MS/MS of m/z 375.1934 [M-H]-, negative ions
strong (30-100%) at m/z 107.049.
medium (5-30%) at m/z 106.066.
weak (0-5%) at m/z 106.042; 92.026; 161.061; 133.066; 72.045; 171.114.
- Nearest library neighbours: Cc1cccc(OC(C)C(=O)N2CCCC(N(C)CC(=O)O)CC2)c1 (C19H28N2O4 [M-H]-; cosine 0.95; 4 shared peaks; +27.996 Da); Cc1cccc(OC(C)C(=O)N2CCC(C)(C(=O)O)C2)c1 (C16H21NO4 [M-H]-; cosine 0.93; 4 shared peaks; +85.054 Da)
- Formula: C20H28N2O5
- Calculate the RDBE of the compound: 8
- SMILES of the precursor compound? O(c1cccc(C)c1)C(C)C(=O)N1CCCC(N(CC(=O)O)C(C)=O)CC1
- MS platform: Bruker timsTOF Pro 2
- Collision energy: 60 eV
- Collision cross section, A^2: 189.5
